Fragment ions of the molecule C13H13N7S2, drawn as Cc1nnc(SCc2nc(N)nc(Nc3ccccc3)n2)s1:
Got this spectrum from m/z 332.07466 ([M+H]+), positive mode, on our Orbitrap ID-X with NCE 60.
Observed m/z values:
high:
89.01659 / 144.05543 / 232.06510 [C10H10N5S+]
mid:
101.01657 [C3H5N2S+] / 119.06017 / 150.02442 / 190.04312 / 199.08516 [C10H9N5+]
